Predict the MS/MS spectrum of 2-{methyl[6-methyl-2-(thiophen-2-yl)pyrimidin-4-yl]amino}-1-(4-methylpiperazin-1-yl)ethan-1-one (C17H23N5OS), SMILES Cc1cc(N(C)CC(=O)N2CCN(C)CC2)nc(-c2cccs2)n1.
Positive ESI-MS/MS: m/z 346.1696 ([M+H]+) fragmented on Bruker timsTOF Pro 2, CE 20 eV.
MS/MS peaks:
#m/z|RelativeIntensity
218.0752|386
220.0717|28
246.0701|1000
248.0670|66
346.1702|788
